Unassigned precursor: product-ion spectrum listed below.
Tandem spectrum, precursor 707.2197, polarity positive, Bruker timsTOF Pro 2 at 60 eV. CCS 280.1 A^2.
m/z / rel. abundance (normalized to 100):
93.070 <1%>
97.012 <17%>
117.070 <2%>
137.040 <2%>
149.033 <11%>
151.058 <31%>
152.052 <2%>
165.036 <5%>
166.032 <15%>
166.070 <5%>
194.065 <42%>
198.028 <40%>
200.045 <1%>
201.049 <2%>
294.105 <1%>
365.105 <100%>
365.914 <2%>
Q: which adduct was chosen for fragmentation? [2M+Na]+. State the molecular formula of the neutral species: C17H18N4O2S. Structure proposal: Cn1ccc(-c2cc(C(=O)N3CCC(c4ccsc4)CC3)no2)n1.
